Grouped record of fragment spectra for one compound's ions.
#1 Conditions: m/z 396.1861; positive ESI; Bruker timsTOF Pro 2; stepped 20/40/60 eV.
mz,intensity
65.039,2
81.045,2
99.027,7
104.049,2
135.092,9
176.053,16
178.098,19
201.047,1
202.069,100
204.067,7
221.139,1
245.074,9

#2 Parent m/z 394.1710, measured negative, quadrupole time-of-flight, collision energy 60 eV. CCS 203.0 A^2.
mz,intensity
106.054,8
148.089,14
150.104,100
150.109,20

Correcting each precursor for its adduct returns 395.1788 from 396.1861 as [M+H]+, 395.1783 from 394.1710 as [M-H]-.
1. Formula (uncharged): C21H25N5OS
2. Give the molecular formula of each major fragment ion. from the [M-H]- precursor, 150.104 C8H12N3-, 148.089 C8H10N3-, 106.054 C6H6N2-
3. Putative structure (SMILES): Cc1nc(-c2ccccc2)sc1C(C)NC(=O)N1CCC(c2ccn[nH]2)CC1
